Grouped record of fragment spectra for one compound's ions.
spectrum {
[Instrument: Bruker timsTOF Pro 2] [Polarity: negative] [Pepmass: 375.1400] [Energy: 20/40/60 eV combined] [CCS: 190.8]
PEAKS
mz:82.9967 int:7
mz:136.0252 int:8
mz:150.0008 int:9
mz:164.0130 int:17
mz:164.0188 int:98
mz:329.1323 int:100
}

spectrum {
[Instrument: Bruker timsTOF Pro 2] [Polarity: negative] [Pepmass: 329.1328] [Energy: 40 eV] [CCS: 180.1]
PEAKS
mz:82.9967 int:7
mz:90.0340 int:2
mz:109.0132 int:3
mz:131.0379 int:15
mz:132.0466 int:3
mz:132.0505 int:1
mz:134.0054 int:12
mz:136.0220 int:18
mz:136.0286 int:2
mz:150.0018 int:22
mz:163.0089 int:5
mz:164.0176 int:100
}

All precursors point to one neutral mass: 330.1418 from 375.1400 as [M+HCOO]-; 330.1401 from 329.1328 as [M-H]-.
1. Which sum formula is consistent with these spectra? C18H22N2O2S
2. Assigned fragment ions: from the [M-H]- precursor, 164.0176 C8H6NOS-; 163.0089 C8H5NOS-; 150.0018 C7H4NOS-; 136.0220 C7H6NS-; 134.0054 C7H4NS-
3. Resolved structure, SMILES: CC(NC(=O)Cn1ccc(=O)c2sccc21)C1CC2CCC1C2
